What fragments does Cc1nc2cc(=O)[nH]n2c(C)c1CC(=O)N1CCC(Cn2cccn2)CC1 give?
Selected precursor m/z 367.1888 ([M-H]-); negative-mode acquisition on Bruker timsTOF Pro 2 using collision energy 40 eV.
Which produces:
# Mass,I
67.030,25
120.045,102
147.056,655
159.055,27
174.068,999
202.063,575
367.192,259
